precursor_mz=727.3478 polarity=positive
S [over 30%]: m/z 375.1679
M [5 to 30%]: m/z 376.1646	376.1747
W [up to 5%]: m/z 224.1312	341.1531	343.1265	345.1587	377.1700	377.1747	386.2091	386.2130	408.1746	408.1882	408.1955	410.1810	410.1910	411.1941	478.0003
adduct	[2M+Na]+
formula	C21H24N2O3
fragments	375.1679 C21H24N2NaO3+
name	2-(naphthalen-2-yl)-1-[4-(oxolane-2-carbonyl)piperazin-1-yl]ethan-1-one
smiles	O=C(Cc1ccc2ccccc2c1)N1CCN(C(=O)C2CCCO2)CC1
instrument	Bruker timsTOF Pro 2
collision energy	20 eV
ccs	256.5
